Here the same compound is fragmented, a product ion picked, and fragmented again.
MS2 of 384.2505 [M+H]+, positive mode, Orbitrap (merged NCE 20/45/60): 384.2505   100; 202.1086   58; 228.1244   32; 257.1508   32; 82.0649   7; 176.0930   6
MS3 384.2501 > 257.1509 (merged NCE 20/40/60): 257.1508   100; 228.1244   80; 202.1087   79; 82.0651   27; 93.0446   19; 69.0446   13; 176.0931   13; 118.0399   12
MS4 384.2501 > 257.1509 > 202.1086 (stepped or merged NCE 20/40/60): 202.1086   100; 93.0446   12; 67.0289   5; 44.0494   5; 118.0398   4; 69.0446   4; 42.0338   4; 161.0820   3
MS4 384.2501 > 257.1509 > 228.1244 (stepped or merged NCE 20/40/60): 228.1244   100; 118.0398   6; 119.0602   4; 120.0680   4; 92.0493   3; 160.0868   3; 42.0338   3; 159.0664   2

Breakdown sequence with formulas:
C20H30N7O+ -(C7H13NO)-> C13H17N6+ -(C3H5N)-> C10H12N5+
C20H30N7O+ -(C7H13NO)-> C13H17N6+ -(CH3N)-> C12H14N5+
{"formula": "C20H29N7O", "smiles": "Cc1nc(N2CCN(CC(=O)N3CCC(C)CC3)CC2)cc(-n2cccn2)n1"}
